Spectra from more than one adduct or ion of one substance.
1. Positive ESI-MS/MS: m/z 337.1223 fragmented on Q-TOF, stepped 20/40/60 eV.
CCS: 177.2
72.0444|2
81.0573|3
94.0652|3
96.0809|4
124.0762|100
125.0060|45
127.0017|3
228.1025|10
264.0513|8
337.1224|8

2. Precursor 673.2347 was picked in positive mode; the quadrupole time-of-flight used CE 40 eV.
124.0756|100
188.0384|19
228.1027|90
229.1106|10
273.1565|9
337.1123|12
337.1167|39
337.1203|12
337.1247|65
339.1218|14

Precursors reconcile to 336.1150 from 337.1223 as [M+H]+, 336.1137 from 673.2347 as [2M+H]+.
Proposed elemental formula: C16H20N2O4S. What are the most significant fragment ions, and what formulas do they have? from the [M+H]+ precursor, 228.1025 C14H14NO2+, 124.0762 C7H10NO+, 96.0809 C6H10N+, 81.0573 C5H7N+. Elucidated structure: C1c2ccccc2OCCN1Cc1ccc(S(=O)(=O)N(C)C)o1. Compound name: N,N-dimethyl-5-[(2,3,4,5-tetrahydro-1,4-benzoxazepin-4-yl)methyl]furan-2-sulfonamide.
